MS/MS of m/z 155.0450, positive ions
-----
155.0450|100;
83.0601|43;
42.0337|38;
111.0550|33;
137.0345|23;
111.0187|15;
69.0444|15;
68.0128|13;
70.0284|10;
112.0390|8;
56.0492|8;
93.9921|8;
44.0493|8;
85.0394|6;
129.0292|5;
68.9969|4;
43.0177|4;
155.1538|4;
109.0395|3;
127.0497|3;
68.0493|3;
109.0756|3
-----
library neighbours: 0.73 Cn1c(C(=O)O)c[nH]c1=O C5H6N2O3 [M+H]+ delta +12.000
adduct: [M+H]+
candidate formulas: C4H8F2N2S (+0.6 ppm), C6H6N2O3 (-0.8 ppm)
formula: C6H6N2O3
fragments: 137.0345 C6H5N2O2+; 111.0550 C5H7N2O+; 111.0187 C4H3N2O2+; 83.0601 C4H7N2+; 69.0444 C3H5N2+
rdbe: 5
instrument: Orbitrap ID-X
collision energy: NCE 30
